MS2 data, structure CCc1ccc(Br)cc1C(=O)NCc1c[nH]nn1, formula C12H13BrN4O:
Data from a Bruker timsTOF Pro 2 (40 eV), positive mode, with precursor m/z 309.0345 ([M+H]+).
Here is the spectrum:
strong (>30%): 104.0626 132.0579 168.9649 192.9648 210.9759
medium (5-30%): 103.0549 131.0490 182.9803
Ion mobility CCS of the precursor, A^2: 169.1
